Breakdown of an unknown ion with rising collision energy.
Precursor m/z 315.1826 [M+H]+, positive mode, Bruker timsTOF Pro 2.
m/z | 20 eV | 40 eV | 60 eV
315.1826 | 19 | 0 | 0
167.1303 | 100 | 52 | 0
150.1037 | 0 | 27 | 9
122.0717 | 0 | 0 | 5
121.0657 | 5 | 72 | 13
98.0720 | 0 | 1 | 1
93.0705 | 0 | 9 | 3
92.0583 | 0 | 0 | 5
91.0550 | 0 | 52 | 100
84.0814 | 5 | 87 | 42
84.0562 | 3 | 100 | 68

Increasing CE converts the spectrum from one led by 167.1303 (C8H15N4+) to one led by 91.0550 (C7H7+).
Main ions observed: 167.1303 C8H15N4+, 150.1037 C8H12N3+, 121.0657 C8H9O+, 91.0550 C7H7+, 84.0814 C5H10N+, 84.0562 C3H6N3+
Give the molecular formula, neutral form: C17H22N4O2
Output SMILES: COc1ccccc1CC(=O)N1CCCCC1c1n[nH]c(C)n1
